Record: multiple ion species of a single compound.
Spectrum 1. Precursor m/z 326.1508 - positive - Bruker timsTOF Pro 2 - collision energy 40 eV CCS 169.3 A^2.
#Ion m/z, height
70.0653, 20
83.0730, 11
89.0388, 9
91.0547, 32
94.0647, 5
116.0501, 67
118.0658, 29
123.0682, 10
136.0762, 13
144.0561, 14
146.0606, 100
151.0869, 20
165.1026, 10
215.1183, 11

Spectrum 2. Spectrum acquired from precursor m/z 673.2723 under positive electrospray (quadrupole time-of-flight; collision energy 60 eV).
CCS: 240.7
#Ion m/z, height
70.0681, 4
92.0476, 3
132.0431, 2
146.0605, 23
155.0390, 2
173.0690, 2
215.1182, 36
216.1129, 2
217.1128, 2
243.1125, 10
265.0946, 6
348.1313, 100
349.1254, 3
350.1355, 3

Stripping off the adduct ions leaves 325.1435 from 326.1508 as [M+H]+; 325.1415 from 673.2723 as [2M+Na]+.
{"formula": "C18H19N3O3", "fragments": "from the [2M+Na]+ precursor, 348.1313 C18H19N3NaO3+, 265.0946 C14H14N2NaO2+, 243.1125 C14H15N2O2+, 215.1182 C13H15N2O+, 146.0605 C9H8NO+", "smiles": "Cc1cc(C2CCCN2C(=O)COc2ccc(CC#N)cc2)no1"}
